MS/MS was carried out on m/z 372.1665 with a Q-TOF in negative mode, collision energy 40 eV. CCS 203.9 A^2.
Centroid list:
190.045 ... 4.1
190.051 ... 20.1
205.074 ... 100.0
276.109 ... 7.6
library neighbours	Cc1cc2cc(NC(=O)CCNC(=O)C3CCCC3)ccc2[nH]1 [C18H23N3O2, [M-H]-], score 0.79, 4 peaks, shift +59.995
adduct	[M-H]-
formula	C18H23N5O4
fragments	276.109 C12H14N5O3-, 205.074 C9H9N4O2-
rdbe	10
smiles	Cn1c(=O)c2cc(NC(=O)CCNC(=O)C3CCCC3)cnc2n(C)c1=O
name	3-(cyclopentylformamido)-N-{1,3-dimethyl-2,4-dioxo-1H,2H,3H,4H-pyrido[2,3-d]pyrimidin-6-yl}propanamide
